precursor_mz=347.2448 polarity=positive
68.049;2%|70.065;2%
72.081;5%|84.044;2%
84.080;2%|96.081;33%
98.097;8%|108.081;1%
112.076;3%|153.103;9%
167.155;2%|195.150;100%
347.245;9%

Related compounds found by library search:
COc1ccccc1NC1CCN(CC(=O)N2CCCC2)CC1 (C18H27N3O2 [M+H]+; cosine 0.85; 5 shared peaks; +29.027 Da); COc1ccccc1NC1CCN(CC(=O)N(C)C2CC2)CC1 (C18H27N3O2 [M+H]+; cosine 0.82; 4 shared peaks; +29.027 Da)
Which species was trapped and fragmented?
[M+H]+
What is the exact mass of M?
346.2369
Provide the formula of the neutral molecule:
C19H30N4O2
double_bond_equivalents:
7
Groups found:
lactam, tertiary amine, pyridine, pyrrolidine
Molecular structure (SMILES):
c1cnc(CN(C)C)cc1OC1CCN(C2CCN(C(C)C)C2=O)C1
MS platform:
Bruker timsTOF Pro 2
Which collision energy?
20/40/60 eV combined
CCS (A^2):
180.5
